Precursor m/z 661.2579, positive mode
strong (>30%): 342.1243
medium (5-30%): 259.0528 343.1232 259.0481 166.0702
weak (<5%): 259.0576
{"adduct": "[2M+Na]+", "formula": "C16H21N3O2S", "rdbe": "8", "groups": "amide; tertiary amine; pyrrolidine; thiophene", "smiles": "CC(C)c1cc(NC(=O)CN2CCCC2c2cccs2)on1", "instrument": "Bruker timsTOF Pro 2", "collision_energy": "40 eV", "ccs": "262.0"}
